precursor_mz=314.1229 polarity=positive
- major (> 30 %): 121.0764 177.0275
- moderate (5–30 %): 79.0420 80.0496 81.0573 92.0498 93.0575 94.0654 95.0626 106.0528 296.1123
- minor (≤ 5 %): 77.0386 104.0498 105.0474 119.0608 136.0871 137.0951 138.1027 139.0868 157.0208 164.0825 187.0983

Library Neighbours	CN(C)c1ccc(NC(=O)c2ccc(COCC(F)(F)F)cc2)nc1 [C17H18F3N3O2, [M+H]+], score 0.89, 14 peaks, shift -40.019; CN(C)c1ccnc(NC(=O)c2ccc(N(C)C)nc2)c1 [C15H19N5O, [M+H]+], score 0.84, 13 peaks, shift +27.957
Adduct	[M+H]+
Formula	C13H14F3N5O
Fragments	296.1123 C13H13F3N5+; 177.0275 C6H4F3N2O+; 121.0764 C7H9N2+
Neutral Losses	H2O (water) to 296.1123
Rdbe	8
Smiles	CN(C)c1ccc(NC(=O)c2cnn(CC(F)(F)F)c2)nc1
Instrument	Bruker timsTOF Pro 2
Collision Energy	40 eV
Ccs	171.0
